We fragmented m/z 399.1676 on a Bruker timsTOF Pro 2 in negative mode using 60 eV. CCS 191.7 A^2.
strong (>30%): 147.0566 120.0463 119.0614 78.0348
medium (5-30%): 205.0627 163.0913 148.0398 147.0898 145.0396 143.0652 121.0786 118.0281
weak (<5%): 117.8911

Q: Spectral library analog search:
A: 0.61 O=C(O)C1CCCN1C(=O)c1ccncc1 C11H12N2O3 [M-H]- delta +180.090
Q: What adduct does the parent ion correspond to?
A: [M+HCOO]-
Q: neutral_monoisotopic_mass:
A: 354.1692
Q: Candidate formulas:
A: C19H22N4O3 (+0.6 ppm), C17H24F2N4S (+1.2 ppm), C14H23ClN8O (+3.0 ppm), C17H27N2O4P (-4.1 ppm); 53 CHNOPSFCl formulas within 10 ppm
Q: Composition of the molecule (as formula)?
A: C19H22N4O3
Q: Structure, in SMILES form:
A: NC(=O)COc1cccc(CNC(=O)N2CCCC2c2cccnc2)c1
Q: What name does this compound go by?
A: N-{[3-(carbamoylmethoxy)phenyl]methyl}-2-(pyridin-3-yl)pyrrolidine-1-carboxamide
